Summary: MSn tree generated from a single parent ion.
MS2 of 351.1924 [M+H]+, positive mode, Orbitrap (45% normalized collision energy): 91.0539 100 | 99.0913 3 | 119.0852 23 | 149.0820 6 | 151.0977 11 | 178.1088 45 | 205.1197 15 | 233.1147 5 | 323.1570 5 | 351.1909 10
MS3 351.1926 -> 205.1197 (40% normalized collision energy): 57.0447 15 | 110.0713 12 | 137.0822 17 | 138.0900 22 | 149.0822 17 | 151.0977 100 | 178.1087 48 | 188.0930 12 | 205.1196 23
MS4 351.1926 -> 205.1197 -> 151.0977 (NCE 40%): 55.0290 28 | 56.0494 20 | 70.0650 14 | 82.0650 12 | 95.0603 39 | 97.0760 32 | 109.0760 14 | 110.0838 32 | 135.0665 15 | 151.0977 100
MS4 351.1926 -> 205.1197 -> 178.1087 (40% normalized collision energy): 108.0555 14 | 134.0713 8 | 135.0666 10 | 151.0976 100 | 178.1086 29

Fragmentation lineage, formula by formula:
C19H23N6O+ -(C10H10O)-> C9H13N6+ -(C2H2N2)-> C7H11N4+
C19H23N6O+ -(C10H10O)-> C9H13N6+ -(CHN)-> C8H12N5+
FORMULA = C19H22N6O
SMILES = N(C(=O)C(CC)c1ccccc1)c1cnn(-c2ncc(N(C)C)cn2)c1
